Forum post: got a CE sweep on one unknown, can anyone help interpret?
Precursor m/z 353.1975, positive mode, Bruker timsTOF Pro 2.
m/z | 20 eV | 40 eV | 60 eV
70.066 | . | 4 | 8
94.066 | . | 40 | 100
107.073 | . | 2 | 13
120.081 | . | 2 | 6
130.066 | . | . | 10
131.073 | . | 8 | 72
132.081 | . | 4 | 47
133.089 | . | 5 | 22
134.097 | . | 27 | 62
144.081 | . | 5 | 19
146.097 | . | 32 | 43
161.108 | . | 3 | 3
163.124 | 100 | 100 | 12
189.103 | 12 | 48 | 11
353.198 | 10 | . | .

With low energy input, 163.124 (C10H15N2+) is the prominent product ion; with high energy input, 94.066 (C6H8N+) is.
Q: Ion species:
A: [M+H]+
Q: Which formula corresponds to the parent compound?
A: C20H24N4O2
Q: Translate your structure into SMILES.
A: Cc1cccc(C2CCCN2C(=O)NCCc2cccc(C(N)=O)c2)n1
